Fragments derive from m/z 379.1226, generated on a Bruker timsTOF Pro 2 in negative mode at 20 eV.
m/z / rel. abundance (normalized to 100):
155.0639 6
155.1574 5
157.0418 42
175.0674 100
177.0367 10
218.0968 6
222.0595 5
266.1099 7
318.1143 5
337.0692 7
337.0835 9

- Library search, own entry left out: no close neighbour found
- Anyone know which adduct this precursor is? [M+HCOO]-
- Possible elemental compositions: C16H16F2N4O2 (+0.8 ppm), C19H18N4S (-2.5 ppm), C14H22O9 (-5.9 ppm), C16H25ClFO2P (-6.2 ppm); 68 CHNOPSFCl formulas within 10 ppm
- Predicted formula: C16H16F2N4O2
- Structure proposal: Cc1c(C(=O)N2CC(F)CC2C(N)=O)cnn1-c1ccccc1F
